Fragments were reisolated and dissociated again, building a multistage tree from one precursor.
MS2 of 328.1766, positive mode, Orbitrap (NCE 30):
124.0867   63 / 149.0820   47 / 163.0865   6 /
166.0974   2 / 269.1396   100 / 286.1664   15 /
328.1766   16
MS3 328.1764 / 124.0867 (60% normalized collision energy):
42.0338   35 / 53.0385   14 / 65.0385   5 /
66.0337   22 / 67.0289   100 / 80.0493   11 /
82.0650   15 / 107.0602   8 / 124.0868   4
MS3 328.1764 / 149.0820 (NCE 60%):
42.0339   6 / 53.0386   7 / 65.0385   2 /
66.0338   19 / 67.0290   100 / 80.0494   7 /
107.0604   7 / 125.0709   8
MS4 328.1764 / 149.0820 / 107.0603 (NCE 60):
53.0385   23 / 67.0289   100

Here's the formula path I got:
C17H22N5O2+, minus C11H12N2O2 gives C6H10N3+
C17H22N5O2+, minus C10H13NO2 gives C7H9N4+, minus CH2N2 gives C6H7N2+
Adduct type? [M+H]+. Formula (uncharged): C17H21N5O2. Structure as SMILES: CCOc1ccc(NC(=NC(C)=O)Nc2nc(C)cc(C)n2)cc1.
